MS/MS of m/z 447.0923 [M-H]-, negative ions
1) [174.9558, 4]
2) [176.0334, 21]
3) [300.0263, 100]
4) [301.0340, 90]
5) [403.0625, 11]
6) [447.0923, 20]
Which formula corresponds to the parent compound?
C21H20O11
Chemical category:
Phenylpropanoids and polyketides > Flavonoids > Flavonoid glycosides
Origin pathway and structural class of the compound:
Shikimates and Phenylpropanoids / Flavonoids
Which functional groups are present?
phenol, alcohol, glycoside, benzene ring
Exam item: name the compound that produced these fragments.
quercitrin
Translate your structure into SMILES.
CC1OC(Oc2c(-c3ccc(O)c(O)c3)oc3cc(O)cc(O)c3c2=O)C(O)C(O)C1O
Known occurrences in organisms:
Hypericum perforatum, Malus pumila, Malus domestica, Hypericum maculatum and 424 more
Instrument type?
Orbitrap ID-X
Energy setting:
30% (normalized)
